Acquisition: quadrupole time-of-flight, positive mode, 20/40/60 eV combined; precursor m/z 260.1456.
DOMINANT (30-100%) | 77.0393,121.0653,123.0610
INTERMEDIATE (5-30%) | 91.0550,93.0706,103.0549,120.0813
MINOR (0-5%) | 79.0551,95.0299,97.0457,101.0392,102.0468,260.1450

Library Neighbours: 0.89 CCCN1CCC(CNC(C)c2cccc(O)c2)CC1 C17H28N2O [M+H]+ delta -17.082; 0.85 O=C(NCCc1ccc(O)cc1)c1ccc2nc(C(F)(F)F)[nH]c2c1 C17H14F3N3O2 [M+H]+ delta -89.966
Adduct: [M+H]+
Formula: C16H18FNO
Smiles: Cc1cc(CNCc2ccc(CO)cc2)ccc1F
